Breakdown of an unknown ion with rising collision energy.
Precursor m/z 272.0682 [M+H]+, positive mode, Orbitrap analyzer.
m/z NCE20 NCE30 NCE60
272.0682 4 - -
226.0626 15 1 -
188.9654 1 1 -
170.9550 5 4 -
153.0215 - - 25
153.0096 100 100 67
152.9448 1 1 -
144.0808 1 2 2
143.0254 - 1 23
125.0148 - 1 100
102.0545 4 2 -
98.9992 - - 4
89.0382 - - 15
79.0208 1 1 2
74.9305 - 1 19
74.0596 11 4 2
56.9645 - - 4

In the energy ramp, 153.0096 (C8H6ClO+) starts as the base peak and 125.0148 (C7H6Cl+) ends as it.
Q: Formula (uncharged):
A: C12H14ClNO4
Q: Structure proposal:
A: Cc1ccc(C(=O)NCC(C)(O)C(=O)O)cc1Cl
